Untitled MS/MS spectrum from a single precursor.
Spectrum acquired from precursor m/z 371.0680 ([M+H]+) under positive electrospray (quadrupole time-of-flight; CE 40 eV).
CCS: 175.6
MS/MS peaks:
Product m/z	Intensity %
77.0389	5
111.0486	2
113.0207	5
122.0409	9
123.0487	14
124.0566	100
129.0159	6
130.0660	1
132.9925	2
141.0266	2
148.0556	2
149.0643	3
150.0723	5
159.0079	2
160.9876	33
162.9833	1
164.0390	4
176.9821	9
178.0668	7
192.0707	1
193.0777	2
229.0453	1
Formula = C16H13F3N2O3S
Smiles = O=C1C(NS(=O)(=O)c2c(F)cccc2F)CCN1c1ccccc1F
